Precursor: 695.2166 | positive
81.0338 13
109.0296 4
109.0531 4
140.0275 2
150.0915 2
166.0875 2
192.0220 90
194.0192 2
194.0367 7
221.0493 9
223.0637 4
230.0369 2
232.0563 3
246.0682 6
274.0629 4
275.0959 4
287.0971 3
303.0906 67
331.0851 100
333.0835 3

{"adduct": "[2M+H]+", "formula": "C17H18ClN3O3", "fragments": "331.0851 C17H16ClN2O3+; 192.0220 C10H7ClNO+; 81.0338 C5H5O+", "rdbe": "10", "smiles": "CN(C(=O)c1ccc(CN)o1)C1CCN(c2ccccc2Cl)C1=O", "instrument": "Bruker timsTOF Pro 2", "collision_energy": "60 eV", "ccs": "250.5"}
